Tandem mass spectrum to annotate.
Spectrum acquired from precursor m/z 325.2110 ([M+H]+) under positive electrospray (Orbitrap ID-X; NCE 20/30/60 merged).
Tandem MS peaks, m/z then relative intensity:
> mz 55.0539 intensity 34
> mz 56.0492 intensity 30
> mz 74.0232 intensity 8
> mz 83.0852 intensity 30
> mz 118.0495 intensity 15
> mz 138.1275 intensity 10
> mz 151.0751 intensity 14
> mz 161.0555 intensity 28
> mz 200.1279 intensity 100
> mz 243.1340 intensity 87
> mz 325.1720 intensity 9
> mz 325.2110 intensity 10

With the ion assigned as [M+H]+, the free molecule has mass 325.2110 - 1.0073 = 324.2037.
Candidates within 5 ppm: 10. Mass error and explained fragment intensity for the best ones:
C11H29N6O3P -0.5 ppm, 64%
C10H25FN8O3 +1.1 ppm, 64%
C15H30F2N2OS -3.0 ppm, 90%
C17H28N2O4 -3.7 ppm, 100%
Peak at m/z 118.0495: consistent with C4H8NO3+ from C17H28N2O4, impossible for C15H30F2N2OS.
Formula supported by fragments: C17H28N2O4, -3.7 ppm, RDBE 5.
Fragments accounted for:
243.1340 C11H19N2O4+, loss of C6H10
200.1279 C10H18NO3+, loss of C7H11NO
83.0852 C6H11+, loss of C11H18N2O4
56.0492 C3H6N+, loss of C14H23NO4
55.0539 C4H7+, loss of C13H22N2O4
Parts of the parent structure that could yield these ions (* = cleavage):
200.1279 *OCC1CN(C2CCCCC2)C(=O)O1
The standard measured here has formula C17H28N2O4 and structure O=C1OC(COC(=O)NC2CCCCC2)CN1C1CCCCC1.
